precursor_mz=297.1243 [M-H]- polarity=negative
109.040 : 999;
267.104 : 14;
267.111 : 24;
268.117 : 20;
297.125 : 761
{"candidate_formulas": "C17H18N2O3 (-0.6 ppm), C8H20FN6O3P (-0.9 ppm), C8H23N6O2PS (-8.4 ppm); 34 CHNOPSFCl formulas within 10 ppm", "formula": "C17H18N2O3", "groups": "amide; benzene ring; pyridine", "smiles": "O=C(Nc1ncccc1O)C1CCCOC1c1ccccc1", "name": "N-(3-hydroxypyridin-2-yl)-2-phenyloxane-3-carboxamide", "instrument": "Bruker timsTOF Pro 2", "collision_energy": "20 eV", "ccs": "181.8"}
